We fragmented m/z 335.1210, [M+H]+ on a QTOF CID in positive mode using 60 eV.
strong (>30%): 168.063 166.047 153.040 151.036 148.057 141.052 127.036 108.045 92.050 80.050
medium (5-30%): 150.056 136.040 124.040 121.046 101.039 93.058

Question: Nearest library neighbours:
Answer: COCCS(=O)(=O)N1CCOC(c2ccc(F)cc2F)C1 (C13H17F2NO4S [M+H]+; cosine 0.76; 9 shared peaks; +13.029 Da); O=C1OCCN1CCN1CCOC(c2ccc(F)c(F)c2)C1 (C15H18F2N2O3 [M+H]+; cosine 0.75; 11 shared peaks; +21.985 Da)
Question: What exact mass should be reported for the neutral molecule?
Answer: 334.1129
Question: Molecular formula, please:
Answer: C17H16F2N2O3
Question: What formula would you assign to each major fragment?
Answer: 168.063 C9H8F2N+, 166.047 C9H6F2N+, 151.036 C9H5F2+, 141.052 C8H7F2+, 127.036 C7H5F2+
Question: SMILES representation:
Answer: O=C(O)c1cccnc1CN1CCOC(c2ccc(F)c(F)c2)C1
Question: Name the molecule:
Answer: 2-{[2-(3,4-difluorophenyl)morpholin-4-yl]methyl}pyridine-3-carboxylic acid
